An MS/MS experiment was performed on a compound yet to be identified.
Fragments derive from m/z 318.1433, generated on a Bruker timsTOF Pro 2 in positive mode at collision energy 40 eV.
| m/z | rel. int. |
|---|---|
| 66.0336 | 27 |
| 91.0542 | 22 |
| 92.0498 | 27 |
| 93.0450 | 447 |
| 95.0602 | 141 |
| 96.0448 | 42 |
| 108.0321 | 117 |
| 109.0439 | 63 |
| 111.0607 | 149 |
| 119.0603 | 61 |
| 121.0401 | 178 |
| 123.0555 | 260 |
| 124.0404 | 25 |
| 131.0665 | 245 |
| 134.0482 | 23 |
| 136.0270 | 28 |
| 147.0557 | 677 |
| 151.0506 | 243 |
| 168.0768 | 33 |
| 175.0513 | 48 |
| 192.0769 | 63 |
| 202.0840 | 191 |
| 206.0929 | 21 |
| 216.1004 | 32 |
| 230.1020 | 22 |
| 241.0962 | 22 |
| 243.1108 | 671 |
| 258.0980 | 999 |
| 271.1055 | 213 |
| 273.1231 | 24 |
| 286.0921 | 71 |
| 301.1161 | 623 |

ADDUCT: [M+H]+
FORMULA: C14H18F3N3O2
SMILES: c1nc(OC)c(C(N)=O)cc1NC1CCC(C(F)(F)F)CC1
